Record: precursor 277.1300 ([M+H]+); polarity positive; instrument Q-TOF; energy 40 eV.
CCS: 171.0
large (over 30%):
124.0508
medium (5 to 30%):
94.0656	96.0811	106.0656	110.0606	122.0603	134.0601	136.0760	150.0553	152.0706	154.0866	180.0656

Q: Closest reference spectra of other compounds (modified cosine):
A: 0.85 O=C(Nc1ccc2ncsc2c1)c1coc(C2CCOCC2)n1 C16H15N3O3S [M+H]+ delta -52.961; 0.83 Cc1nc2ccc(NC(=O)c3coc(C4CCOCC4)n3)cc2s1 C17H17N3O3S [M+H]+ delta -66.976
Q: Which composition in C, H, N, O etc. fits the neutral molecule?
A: C13H16N4O3
Q: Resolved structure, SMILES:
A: Cn1nccc1NC(=O)c1coc(C2CCOCC2)n1
